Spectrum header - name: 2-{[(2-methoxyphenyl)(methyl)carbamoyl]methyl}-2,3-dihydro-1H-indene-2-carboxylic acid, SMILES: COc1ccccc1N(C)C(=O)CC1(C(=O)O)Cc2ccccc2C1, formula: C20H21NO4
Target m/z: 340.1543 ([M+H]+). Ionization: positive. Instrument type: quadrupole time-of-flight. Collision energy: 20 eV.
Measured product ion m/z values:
strong (>30%): 138.092 [C8H12NO+] 294.149 [C19H20NO2+] 322.144 [C20H20NO3+]
medium (5-30%): 129.070 [C10H9+] 175.076 [C11H11O2+] 340.155 [C20H22NO4+]
weak (<5%): 123.068 [C7H9NO+] 164.071 [C9H10NO2+]
